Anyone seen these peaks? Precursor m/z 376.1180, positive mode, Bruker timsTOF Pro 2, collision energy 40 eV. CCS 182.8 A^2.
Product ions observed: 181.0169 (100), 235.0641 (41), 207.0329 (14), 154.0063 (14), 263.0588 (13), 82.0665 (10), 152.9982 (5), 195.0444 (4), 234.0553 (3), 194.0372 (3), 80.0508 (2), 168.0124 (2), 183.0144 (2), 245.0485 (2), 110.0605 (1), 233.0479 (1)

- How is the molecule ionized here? [M+H]+
- MONOISOTOPIC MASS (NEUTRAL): 375.1098
- Elemental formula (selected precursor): C17H19ClN5O3+
- What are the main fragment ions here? 263.0588 C13H12ClN2O2+; 235.0641 C12H12ClN2O+; 207.0329 C10H8ClN2O+; 181.0169 C8H6ClN2O+; 154.0063 C7H5ClNO+
- Assign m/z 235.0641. C12H12ClN2O+
- Assign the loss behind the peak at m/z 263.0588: C4H7N3O
- Formula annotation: C17H18ClN5O3
- DBE: 11
- functional_groups: amide; aniline nitrogen; benzene ring; piperidine; aryl chloride
- Any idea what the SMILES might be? CC(NC(=O)C1CCN(c2noc3ccc(Cl)cc23)CC1)c1ncon1
